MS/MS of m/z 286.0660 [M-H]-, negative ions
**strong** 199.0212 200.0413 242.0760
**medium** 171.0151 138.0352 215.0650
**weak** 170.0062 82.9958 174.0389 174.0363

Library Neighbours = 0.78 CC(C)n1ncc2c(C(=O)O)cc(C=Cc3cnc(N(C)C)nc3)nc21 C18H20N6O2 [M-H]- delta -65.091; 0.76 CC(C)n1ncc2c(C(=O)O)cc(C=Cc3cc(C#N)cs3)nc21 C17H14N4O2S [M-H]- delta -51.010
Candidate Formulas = C22H9N (-0.8 ppm), C14H13N3O2S (+1.5 ppm), C14H10FN3O3 (+9.3 ppm); 41 CHNOPSFCl formulas within 10 ppm
Formula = C14H13N3O2S
Fragments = 242.0760 C13H12N3S-
Name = 1-(propan-2-yl)-6-(thiophen-2-yl)-1H-pyrazolo[3,4-b]pyridine-4-carboxylic acid
Smiles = CC(C)n1ncc2c(C(=O)O)cc(-c3cccs3)nc21
Instrument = Bruker timsTOF Pro 2
Collision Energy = 40 eV
Ccs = 171.2
